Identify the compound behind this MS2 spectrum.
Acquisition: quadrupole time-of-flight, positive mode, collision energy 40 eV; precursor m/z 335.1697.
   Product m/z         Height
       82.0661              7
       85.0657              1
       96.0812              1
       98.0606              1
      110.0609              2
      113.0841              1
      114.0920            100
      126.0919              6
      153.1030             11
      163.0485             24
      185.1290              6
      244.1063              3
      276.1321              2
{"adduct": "[M+H]+", "formula": "C14H21F3N4O2", "groups": "amide; methoxy; tertiary amine; pyrrolidine; imidazole; trifluoromethyl", "smiles": "CNC(=O)C1(COC)CCCN1Cc1nccn1CC(F)(F)F"}
